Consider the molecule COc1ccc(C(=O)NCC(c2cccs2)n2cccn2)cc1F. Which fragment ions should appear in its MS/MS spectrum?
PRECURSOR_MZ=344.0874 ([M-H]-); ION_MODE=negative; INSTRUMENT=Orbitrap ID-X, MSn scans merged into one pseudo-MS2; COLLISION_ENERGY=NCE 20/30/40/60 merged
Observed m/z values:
41.9982 ... 21.1, 67.0296 ... 100.0, 82.9955 ... 43.2, 94.9955 ... 6.9, 110.0170 ... 2.2, 163.0323 ... 39.4, 168.0453 ... 26.8, 344.0845 ... 13.9
